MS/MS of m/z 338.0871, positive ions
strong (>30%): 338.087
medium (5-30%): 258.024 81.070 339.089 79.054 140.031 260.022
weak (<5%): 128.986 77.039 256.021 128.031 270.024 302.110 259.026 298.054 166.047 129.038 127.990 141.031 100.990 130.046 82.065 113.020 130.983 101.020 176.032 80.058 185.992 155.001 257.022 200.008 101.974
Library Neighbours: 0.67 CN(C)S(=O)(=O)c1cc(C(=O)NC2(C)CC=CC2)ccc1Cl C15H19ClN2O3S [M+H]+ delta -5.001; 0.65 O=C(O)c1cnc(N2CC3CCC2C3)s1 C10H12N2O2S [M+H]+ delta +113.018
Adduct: [M+H]+
Formula: C16H14ClF2N3O
Diagnostic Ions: 77.039 = phenyl
Smiles: CC12CC(CN1c1cnn(-c3ccc(F)cc3F)c(=O)c1Cl)C2
Instrument: Bruker timsTOF Pro 2
Collision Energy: 20/40/60 eV combined
Ccs: 171.2
